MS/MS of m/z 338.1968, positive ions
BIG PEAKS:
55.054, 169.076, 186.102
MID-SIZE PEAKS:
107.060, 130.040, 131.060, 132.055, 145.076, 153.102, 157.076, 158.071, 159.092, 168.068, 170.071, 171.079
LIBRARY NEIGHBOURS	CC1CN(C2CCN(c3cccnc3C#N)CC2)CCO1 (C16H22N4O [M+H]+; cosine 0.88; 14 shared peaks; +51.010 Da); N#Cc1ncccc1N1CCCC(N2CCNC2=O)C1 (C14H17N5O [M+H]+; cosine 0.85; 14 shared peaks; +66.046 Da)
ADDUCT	[M+H]+
FORMULA	C19H23N5O
FRAGMENTS	186.102 C11H12N3+, 169.076 C11H9N2+, 168.068 C11H8N2+, 159.092 C10H11N2+, 158.071 C9H8N3+, 132.055 C7H6N3+, 130.040 C7H4N3+, 55.054 C4H7+
NAME	3-(3-{[(6-tert-butylpyridazin-3-yl)oxy]methyl}pyrrolidin-1-yl)pyridine-2-carbonitrile
SMILES	CC(C)(C)c1ccc(OCC2CCN(c3cccnc3C#N)C2)nn1
INSTRUMENT	Orbitrap ID-X
COLLISION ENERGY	60% (normalized)
